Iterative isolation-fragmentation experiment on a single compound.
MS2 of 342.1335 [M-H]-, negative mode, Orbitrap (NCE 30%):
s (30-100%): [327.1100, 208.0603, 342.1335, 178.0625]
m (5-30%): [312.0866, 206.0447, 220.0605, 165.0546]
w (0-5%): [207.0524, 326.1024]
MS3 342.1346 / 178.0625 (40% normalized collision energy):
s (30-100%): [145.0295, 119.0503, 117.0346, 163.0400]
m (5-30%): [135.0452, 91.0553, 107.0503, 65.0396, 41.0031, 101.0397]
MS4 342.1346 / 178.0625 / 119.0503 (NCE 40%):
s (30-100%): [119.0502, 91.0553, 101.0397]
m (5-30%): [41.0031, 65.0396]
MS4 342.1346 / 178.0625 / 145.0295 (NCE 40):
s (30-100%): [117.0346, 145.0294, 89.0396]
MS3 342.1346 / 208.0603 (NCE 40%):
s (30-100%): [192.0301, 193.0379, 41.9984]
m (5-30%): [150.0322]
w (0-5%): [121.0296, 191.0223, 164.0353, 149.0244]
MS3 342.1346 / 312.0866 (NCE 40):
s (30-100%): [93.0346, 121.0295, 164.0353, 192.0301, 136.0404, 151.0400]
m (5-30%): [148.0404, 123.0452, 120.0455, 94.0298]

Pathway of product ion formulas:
C19H20NO5-, minus C9H10NO2 gives C10H10O3-, minus C2H3O2 gives C8H7O-
C19H20NO5-, minus C9H10NO2 gives C10H10O3-, minus CH5O gives C9H5O2-
C19H20NO5-, minus C9H10O gives C10H10NO4-
C19H20NO5-, minus C2H6 gives C17H14NO5-
1. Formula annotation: C19H21NO5
2. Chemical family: Cinnamic acids and derivatives
3. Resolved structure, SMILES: COc1cc(C=CC(=O)NCCc2ccc(O)cc2)cc(OC)c1O
4. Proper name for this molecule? N-Trans-Sinapoyltyramine
5. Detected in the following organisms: Raphanus sativus, Lindera glauca
